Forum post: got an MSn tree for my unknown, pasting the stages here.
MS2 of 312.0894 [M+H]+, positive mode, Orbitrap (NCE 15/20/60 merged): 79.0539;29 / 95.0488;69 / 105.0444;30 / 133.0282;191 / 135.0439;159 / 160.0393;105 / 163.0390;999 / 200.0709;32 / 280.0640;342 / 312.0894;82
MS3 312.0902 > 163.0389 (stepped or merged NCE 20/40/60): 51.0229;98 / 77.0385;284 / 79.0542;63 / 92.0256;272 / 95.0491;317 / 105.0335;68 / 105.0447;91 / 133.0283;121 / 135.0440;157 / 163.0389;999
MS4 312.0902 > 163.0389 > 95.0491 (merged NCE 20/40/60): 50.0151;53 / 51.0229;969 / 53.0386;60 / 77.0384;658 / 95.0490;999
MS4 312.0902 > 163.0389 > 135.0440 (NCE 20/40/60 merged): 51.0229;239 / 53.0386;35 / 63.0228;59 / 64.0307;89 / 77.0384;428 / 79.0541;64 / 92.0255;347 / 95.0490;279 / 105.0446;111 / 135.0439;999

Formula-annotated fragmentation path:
C14H18NO5S+ -(C5H11NO2S)-> C9H7O3+ -(C3O2)-> C6H7O+
C14H18NO5S+ -(C5H11NO2S)-> C9H7O3+ -(CO)-> C8H7O2+
Proposed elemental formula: C14H17NO5S
Deduced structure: COC(=O)c1ccccc1C(=O)N1CCC(S(C)(=O)=O)C1
